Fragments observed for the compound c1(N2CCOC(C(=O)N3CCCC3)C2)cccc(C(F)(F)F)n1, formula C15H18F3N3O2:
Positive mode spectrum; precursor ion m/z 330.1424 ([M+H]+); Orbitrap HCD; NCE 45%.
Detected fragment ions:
30-100% | 189.063 [C8H8F3N2+] / 231.074 [C10H10F3N2O+]
5-30% | 72.081 [C4H10N+] / 175.048 [C7H6F3N2+] / 203.079 [C9H10F3N2+] / 330.142 [C15H19F3N3O2+]
0-5% | 187.048 [C8H6F3N2+] / 213.063 [C10H8F3N2+] / 217.058 [C9H8F3N2O+]
